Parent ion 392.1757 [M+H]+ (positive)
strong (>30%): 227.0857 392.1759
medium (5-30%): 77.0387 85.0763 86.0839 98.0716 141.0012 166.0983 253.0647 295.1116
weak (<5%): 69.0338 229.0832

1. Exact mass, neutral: 391.1678
2. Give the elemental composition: C18H25N5O3S
3. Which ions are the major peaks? 253.0647 C11H13N2O3S+, 98.0716 C4H8N3+, 77.0387 C6H5+
4. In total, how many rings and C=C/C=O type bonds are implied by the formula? 9
5. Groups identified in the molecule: amide, sulfonamide, benzene ring, piperazine
6. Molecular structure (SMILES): Cc1nc(C)n(C(C)CC(=O)N2CCN(S(=O)(=O)c3ccccc3)CC2)n1
7. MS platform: Bruker timsTOF Pro 2
8. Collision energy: 20/40/60 eV combined
9. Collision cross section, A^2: 182.2
